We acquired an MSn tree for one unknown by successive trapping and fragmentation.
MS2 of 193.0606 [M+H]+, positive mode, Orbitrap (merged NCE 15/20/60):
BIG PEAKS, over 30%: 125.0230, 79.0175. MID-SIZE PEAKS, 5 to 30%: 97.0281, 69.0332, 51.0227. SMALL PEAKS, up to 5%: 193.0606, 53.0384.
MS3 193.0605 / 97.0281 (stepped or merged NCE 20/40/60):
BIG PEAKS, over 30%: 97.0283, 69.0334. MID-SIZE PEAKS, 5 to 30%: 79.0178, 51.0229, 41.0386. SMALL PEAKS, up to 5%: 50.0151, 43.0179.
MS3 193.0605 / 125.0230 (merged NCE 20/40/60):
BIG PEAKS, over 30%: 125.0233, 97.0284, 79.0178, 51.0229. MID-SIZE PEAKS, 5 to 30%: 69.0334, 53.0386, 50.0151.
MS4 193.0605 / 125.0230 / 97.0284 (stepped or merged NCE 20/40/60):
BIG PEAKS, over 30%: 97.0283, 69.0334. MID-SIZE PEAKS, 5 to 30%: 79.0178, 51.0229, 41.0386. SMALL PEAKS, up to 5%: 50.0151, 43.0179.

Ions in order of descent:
C9H9N2O3+, minus C4H4N2O gives C5H5O2+
C9H9N2O3+, minus C3H4N2 gives C6H5O3+, minus CO gives C5H5O2+
Formula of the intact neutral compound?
C9H8N2O3
Structure, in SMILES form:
O=C(O)c1ccc(Cn2cccn2)o1
